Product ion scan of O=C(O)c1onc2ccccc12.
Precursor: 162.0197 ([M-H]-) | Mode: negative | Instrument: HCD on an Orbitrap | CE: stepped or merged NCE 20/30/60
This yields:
abundant, 30-100% at m/z 90.0344 118.0293.
less abundant, 5-30% at m/z 41.9981 50.0031 64.0188.
low abundance, 0-5% at m/z 41.0028.
